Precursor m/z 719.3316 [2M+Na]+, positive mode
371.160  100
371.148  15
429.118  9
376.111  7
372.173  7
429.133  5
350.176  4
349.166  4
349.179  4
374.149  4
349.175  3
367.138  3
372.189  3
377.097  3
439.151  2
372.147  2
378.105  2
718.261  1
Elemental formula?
C19H20N6O
MS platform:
Bruker timsTOF Pro 2
CE:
20 eV
CCS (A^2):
270.3
